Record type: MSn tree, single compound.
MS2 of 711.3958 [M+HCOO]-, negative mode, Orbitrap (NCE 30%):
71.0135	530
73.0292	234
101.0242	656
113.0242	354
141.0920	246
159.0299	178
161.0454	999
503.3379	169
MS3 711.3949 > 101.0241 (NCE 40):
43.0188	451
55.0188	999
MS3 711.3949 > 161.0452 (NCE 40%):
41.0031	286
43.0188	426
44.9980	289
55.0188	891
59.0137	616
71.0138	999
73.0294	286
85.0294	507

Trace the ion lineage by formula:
C37H59O13- -(C33H54O10)-> C4H5O3-
C37H59O13- -(C31H50O8)-> C6H9O5-
FORMULA	C36H58O11
SMILES	CC(C)=CCC(O)C(C)(O)C1C(O)CC2(C)C3CC=C4C(CC(O)C(OC5OC(CO)C(O)C(O)C5O)C4(C)C)C3(C)C(=O)CC12C
